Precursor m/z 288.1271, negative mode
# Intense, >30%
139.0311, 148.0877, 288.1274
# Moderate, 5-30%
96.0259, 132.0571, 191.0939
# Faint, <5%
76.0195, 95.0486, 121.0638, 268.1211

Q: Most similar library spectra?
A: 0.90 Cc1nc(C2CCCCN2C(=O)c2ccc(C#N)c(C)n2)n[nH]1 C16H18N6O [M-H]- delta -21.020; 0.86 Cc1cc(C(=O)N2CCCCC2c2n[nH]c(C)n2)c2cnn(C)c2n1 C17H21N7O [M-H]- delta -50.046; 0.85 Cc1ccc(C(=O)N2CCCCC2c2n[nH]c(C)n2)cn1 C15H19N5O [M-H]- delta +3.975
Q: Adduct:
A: [M-H]-
Q: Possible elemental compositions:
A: C6H18ClF2N9 (+0.7 ppm), C14H16FN5O (+1.7 ppm), C15H25Cl2N (-7.0 ppm); 22 CHNOPSFCl formulas within 10 ppm
Q: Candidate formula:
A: C14H16FN5O
Q: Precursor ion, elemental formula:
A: C14H15FN5O-
Q: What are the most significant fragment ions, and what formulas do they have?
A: 148.0877 C8H10N3-, 139.0311 C6H4FN2O-, 96.0259 C5H3FN-
Q: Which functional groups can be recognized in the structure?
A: amide, pyridine, piperidine, aryl fluoride
Q: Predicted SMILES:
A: Cc1nc(C2CCCCN2C(=O)c2cncc(F)c2)n[nH]1
Q: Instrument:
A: Bruker timsTOF Pro 2
Q: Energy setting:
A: stepped 20/40/60 eV
Q: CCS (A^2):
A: 166.9
